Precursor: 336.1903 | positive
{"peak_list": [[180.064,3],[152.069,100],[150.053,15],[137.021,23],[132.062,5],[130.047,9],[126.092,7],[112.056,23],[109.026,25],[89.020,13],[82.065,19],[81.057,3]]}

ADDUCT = [M+H]+
FORMULA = C15H24F3N3O2
GROUPS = amide, tertiary amine, piperidine, pyrrolidine, trifluoromethyl
SMILES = CNC(=O)CC1CCN(C(=O)C2CN(C)CC2C(F)(F)F)CC1
INSTRUMENT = Bruker timsTOF Pro 2
COLLISION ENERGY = 60 eV
CCS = 171.1
